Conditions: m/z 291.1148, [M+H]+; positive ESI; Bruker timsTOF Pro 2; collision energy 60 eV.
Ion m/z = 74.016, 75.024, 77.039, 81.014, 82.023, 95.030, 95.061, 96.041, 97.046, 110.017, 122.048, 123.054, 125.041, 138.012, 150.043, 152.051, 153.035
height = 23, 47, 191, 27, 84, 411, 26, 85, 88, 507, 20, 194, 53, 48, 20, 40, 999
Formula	C15H15FN2O3
Smiles	COc1ccc(C(=O)Nc2ccc(OC)nc2C)c(F)c1
